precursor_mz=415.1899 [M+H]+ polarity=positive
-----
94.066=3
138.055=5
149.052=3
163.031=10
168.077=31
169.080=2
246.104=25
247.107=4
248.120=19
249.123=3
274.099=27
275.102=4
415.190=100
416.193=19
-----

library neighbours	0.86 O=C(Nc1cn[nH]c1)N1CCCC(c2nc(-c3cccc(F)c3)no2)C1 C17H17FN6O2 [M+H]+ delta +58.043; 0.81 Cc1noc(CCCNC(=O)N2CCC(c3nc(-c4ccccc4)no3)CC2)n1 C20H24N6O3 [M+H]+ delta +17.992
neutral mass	414.1816
formula	C20H23FN6O3
fragments	274.099 C14H13FN3O2+; 248.120 C13H15FN3O+; 246.104 C13H13FN3O+; 168.077 C7H10N3O2+; 163.031 C8H4FN2O+
smiles	COCCn1cc(NC(=O)N2CCCC(c3nc(-c4cccc(F)c4)no3)C2)cn1
instrument	Bruker timsTOF Pro 2
collision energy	20 eV
ccs	194.8
